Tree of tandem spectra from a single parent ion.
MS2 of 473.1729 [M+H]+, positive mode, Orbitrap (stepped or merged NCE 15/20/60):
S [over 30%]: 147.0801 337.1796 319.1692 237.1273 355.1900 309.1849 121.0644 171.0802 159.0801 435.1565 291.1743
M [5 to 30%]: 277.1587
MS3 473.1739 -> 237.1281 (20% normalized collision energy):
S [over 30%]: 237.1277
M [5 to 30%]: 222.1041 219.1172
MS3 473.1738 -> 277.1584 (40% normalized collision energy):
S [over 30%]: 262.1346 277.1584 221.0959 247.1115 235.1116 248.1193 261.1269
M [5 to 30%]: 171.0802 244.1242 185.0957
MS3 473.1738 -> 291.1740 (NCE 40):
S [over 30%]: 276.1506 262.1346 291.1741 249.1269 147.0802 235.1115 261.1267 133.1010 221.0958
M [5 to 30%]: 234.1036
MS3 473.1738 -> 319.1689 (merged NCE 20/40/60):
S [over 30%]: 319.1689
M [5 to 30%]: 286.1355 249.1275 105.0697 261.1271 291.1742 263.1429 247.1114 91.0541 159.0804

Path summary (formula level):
C22H31FO8P+ -(C8H13O6P)-> C14H18FO2+
C22H31FO8P+ -(C2H10FO7P)-> C20H21O+
C22H31FO8P+ -(FH8O6P)-> C22H23O2+
Formula	C22H30FO8P
Class	Steroids and steroid derivatives / Pregnane steroids
Smiles	CC1CC2C3CCC4=CC(=O)C=CC4(C)C3(F)C(O)CC2(C)C1(O)C(=O)COP(=O)(O)O
